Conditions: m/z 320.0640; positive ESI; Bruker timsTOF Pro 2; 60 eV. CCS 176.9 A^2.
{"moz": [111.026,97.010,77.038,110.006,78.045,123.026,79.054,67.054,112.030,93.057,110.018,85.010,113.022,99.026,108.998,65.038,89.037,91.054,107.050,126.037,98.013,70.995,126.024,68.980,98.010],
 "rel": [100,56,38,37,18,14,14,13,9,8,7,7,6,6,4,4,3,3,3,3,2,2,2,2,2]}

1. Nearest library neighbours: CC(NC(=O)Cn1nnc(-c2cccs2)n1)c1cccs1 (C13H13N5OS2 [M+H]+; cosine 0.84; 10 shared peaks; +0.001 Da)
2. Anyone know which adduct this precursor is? [M+H]+
3. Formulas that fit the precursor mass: C13H13N5OS2 (+1.8 ppm), C8H19FN3O3PS2 (-7.0 ppm), C11H13NO10 (+8.7 ppm), C11H23Cl2NOS2 (-9.7 ppm); 75 CHNOPSFCl formulas within 10 ppm
4. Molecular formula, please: C13H13N5OS2
5. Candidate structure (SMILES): O=C(Cn1nnc(-c2cccs2)n1)NCCc1cccs1
